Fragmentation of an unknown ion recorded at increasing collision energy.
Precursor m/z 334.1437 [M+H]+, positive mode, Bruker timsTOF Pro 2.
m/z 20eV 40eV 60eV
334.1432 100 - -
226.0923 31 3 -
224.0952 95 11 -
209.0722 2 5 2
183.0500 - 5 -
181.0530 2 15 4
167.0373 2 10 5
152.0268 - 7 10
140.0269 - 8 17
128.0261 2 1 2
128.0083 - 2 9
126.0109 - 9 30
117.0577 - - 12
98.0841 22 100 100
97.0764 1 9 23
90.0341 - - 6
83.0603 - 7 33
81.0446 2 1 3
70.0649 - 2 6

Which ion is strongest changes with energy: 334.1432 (C16H21ClN5O+) at the low end, 98.0841 (C5H10N2+) at the high end.
{"fragments": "224.0952 C11H15ClN3+, 181.0530 C9H10ClN2+, 167.0373 C8H8ClN2+, 140.0269 C7H7ClN+, 126.0109 C6H5ClN+, 117.0577 C8H7N+, 98.0841 C5H10N2+, 97.0764 C5H9N2+", "formula": "C16H20ClN5O", "smiles": "Clc1ccc(CN2CCN(Cc3noc(C4CC4)n3)CC2)nc1"}
